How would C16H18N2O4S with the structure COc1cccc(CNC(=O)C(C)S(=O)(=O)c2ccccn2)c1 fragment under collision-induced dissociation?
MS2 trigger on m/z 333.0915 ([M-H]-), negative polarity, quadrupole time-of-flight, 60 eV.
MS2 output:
197.0721 39
170.0609 5
120.0451 9 C7H6NO-
107.0506 20 C7H7O-
105.0461 4
94.0303 100
93.0354 6 C6H5O-
92.0270 42 C6H4O-
